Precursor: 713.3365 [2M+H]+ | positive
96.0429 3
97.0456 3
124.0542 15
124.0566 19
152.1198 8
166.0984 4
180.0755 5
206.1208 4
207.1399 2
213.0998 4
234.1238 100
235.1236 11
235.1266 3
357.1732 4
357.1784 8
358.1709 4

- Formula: C19H21FN4O2
- For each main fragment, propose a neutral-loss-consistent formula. 234.1238 C12H16N3O2+; 124.0542 C7H7FN+
- Deduced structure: n1ccc(C2CCN(C(=O)C3CC(=O)N(c4ccccc4F)C3)CC2)[nH]1
- Chemical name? 1-(2-fluorophenyl)-4-[4-(1H-pyrazol-5-yl)piperidine-1-carbonyl]pyrrolidin-2-one
- Instrument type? Bruker timsTOF Pro 2
- CE: 60 eV
- Collision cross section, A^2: 253.2
